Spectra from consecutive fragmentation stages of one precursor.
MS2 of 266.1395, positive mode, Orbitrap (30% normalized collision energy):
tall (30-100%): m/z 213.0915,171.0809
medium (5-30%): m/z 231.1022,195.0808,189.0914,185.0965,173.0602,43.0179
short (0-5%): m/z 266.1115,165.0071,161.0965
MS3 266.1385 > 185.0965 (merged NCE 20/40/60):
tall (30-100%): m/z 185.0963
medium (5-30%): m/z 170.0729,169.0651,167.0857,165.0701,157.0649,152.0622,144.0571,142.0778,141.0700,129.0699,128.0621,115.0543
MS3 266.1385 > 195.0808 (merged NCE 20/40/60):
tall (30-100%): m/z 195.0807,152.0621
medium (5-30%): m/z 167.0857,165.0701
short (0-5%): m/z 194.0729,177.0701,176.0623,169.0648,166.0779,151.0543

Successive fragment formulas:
C14H20NO4+ -(CH7NO3)-> C13H13O+
C14H20NO4+ -(H9NO3)-> C14H11O+
1. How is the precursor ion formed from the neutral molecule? [M+NH4]+
2. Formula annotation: C14H16O4
3. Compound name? 3-(4-Oxopentyl)-8-hydroxy-3,4-dihydro-1H-2-benzopyran-1-one
4. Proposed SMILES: CC(=O)CCCC1Cc2cccc(O)c2C(=O)O1
